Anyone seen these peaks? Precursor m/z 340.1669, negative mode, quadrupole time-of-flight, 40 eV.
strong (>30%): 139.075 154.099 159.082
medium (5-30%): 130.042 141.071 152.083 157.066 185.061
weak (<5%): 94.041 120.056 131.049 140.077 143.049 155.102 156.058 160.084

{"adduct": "[M-H]-", "formula": "C19H23N3O3", "smiles": "COCCc1cc(NC(=O)C2CC23CCOc2ccccc23)n(C)n1"}
